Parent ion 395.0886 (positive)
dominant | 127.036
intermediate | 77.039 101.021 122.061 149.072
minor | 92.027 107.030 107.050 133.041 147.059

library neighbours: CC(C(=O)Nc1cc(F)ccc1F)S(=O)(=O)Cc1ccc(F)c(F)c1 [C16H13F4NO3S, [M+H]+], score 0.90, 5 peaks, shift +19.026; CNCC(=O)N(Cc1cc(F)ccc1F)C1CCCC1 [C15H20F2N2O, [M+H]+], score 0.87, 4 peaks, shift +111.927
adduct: [M+H]+
neutral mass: 394.0799
candidate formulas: C19H20FO4PS (+2.4 ppm), C18H16F2N2O4S (+3.7 ppm), C21H10F4N4 (-7.2 ppm); 211 CHNOPSFCl formulas within 10 ppm
formula: C18H16F2N2O4S
smiles: S(=O)(=O)(Cc1ccc(F)c(F)c1)C(C)c1nc(-c2ccc(OC)cc2)no1
instrument: Bruker timsTOF Pro 2
collision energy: 60 eV
ccs: 179.6
